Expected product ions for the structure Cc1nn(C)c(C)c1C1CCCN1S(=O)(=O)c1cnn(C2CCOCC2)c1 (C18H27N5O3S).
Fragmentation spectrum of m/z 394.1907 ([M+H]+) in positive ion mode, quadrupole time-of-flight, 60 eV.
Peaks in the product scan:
82.066 7
83.050 10 C5H7O+
85.066 7 C5H9O+
94.066 8 C6H8N+
95.062 11 C5H7N2+
109.077 7 C6H9N2+
111.092 10 C6H11N2+
121.077 29 C7H9N2+
123.092 13 C7H11N2+
124.100 8 C7H12N2+
130.992 100 C3H3N2O2S+
133.077 7 C8H9N2+
135.092 13 C8H11N2+
136.088 74 C7H10N3+
137.108 57 C8H13N2+
149.108 7 C9H13N2+
150.105 26
163.124 7 C10H15N2+
178.135 22 C10H16N3+
215.049 21
